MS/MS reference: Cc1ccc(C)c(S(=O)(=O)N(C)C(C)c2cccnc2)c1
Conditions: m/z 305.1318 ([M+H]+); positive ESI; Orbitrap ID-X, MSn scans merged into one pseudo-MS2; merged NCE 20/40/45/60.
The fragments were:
strong (>30%): 80.049 [C5H6N+] 121.076 [C7H9N2+] 305.132 [C16H21N2O2S+]
medium (5-30%): 53.039 58.065 [C3H8N+] 79.041 [C5H5N+] 94.065 [C6H8N+] 96.044 104.049 [C7H6N+] 106.065 [C7H8N+] 107.073 [C7H9N+] 108.081 [C7H10N+]
weak (<5%): 51.023 68.049 95.049 135.091 [C8H11N2+]
